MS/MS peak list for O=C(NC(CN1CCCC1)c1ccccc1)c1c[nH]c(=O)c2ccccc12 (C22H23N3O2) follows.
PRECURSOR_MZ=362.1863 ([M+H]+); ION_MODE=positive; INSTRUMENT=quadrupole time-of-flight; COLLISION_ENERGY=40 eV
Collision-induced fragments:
large [30-100%]: m/z 172.0399 [C10H6NO2+] / 174.1282 [C12H16N+]
medium [5-30%]: m/z 120.0810 [C8H10N+] / 291.1131 [C18H15N2O2+]
small [0-5%]: m/z 103.0546 [C8H7+] / 105.0703 [C8H9+] / 144.0448 [C9H6NO+]
